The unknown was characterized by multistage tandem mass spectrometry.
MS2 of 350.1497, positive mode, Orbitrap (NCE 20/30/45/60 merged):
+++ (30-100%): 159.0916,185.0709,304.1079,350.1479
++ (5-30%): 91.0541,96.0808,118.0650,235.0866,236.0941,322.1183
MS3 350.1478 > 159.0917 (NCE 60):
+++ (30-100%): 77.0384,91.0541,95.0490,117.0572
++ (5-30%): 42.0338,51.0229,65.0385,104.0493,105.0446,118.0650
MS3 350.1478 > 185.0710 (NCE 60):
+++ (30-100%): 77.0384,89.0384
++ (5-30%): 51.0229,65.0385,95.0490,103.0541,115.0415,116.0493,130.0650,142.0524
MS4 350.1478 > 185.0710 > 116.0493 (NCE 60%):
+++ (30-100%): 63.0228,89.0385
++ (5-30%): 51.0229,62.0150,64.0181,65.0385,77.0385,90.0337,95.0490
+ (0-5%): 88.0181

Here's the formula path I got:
C20H20N3O3+ -(C10H9NO3)-> C10H11N2+
C20H20N3O3+ -(C9H11NO2)-> C11H9N2O+ -(C3H3NO)-> C8H6N+
adduct: [M+H]+
formula: C20H19N3O3
smiles: CCOC(=O)c1cccc(NC(=O)c2cc(C)nn2-c2ccccc2)c1
name: ETHYL 3-(3-METHYL-1-PHENYL-1H-PYRAZOLE-5-AMIDO)BENZOATE
